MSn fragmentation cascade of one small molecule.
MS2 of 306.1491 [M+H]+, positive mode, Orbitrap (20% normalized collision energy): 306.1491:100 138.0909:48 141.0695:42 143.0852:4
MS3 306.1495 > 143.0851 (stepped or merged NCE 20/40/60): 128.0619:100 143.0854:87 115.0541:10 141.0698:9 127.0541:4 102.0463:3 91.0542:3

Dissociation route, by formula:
C20H20NO2+ -(C9H9NO2)-> C11H11+
What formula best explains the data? C20H19NO2. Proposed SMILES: CCOc1ccc(NC(=O)Cc2cccc3ccccc23)cc1.
